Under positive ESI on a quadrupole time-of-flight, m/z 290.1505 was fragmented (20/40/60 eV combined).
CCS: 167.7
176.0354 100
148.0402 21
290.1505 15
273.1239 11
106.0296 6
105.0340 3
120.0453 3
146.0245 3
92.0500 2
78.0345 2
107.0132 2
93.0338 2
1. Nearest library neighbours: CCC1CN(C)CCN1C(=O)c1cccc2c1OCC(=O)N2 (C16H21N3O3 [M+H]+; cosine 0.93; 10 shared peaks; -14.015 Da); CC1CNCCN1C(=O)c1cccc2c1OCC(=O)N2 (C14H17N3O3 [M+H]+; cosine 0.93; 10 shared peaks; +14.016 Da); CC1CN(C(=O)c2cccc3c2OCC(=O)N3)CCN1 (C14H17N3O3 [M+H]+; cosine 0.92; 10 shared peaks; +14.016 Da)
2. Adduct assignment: [M+H]+
3. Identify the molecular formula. C15H19N3O3
4. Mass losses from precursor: H3N (ammonia) to 273.1239
5. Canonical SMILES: CC1CN(C(=O)c2cccc3c2OCC(=O)N3)CCC1N
